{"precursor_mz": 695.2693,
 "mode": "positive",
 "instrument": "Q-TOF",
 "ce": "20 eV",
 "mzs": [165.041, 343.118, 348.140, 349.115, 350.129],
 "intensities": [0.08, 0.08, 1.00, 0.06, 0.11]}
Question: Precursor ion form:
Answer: [2M+H]+
Question: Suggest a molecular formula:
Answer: C17H21N3O3S
Question: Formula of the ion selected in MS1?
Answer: C34H43N6O6S2+
